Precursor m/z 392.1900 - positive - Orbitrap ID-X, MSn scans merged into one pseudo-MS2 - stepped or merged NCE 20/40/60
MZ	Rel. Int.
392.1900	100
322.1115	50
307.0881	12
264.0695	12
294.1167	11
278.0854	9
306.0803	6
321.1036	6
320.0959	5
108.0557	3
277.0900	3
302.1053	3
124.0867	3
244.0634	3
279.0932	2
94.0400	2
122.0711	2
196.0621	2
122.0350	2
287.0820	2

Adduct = [M+H]+
Formula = C19H23F2N5O2
Class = Organoheterocyclic compounds / Pteridines and derivatives
Groups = lactam; phenol; aniline nitrogen; benzene ring; pyrimidine; aryl fluoride
Name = BI-D1870
Smiles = CC(C)CCN1c2nc(Nc3cc(F)c(O)c(F)c3)ncc2N(C)C(=O)C1C
